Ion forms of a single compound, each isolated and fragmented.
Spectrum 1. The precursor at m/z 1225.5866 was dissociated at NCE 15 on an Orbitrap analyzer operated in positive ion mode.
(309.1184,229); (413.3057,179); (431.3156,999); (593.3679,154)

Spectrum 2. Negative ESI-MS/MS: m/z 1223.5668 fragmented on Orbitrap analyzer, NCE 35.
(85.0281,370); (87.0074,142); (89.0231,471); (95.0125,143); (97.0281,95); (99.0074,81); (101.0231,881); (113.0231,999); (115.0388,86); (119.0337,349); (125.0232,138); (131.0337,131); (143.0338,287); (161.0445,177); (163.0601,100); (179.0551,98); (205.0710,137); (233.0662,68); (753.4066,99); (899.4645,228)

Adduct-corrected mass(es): 1224.5793 from 1225.5866 as [M+H]+, 1224.5741 from 1223.5668 as [M-H]-.
Formula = C57H92O28
Fragments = from the [M+H]+ precursor, 593.3679 C33H53O9+; 309.1184 C12H21O9+
Class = Steroidal glycosides
Np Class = Terpenoids > Steroids > Furostane steroids
Smiles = CC1OC(OC2C(CO)OC(OC3CCC4(C)C(=CCC5C4CCC4(C)C5CC5OC6(CCC(C)(COC7OC(CO)C(O)C(O)C7O)O6)C(C)C54)C3)C(OC3OC(CO)C(O)C(OC4OC(CO)C(O)C(O)C4O)C3O)C2O)C(O)C(O)C1O
Reported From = Avena sativa
